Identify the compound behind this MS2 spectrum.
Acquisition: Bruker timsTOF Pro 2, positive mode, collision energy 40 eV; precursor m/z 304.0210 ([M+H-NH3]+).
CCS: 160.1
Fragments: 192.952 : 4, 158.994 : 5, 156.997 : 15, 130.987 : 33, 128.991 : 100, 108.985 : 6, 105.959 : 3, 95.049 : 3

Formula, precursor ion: C12H12ClFNO3S+. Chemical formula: C12H14ClFN2O3S. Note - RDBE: 6. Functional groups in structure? amide, sulfonamide, benzene ring, aryl fluoride, aryl chloride. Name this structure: 2-{1-[(3-chloro-5-fluorobenzenesulfonamido)methyl]cyclopropyl}acetamide. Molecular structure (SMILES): C1CC1(CNS(=O)(=O)c1cc(F)cc(Cl)c1)CC(N)=O.
